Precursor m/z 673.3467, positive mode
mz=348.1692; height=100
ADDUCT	[2M+Na]+
FORMULA	C19H23N3O2
INSTRUMENT	Bruker timsTOF Pro 2
COLLISION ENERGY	20/40/60 eV combined
CCS	256.7
